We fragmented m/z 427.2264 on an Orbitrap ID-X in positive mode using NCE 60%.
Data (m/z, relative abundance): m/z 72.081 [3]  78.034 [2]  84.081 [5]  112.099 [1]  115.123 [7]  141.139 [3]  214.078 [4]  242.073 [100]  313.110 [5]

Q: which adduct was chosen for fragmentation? [M+H]+. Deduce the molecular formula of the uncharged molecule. C22H27FN6O2. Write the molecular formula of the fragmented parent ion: C22H28FN6O2+. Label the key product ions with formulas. 313.110 C16H14FN4O2+, 242.073 C13H9FN3O+, 214.078 C12H9FN3+, 115.123 C6H15N2+, 84.081 C5H10N+. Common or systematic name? N-[2-(4-ETHYLPIPERAZIN-1-YL)ETHYL]-2-[3-(4-FLUOROPHENYL)-2-OXO-1H,2H,3H-IMIDAZO[4,5-B]PYRIDIN-1-YL]ACETAMIDE. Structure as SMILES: CCN1CCN(CCNC(=O)Cn2c(=O)n(-c3ccc(F)cc3)c3ncccc32)CC1.
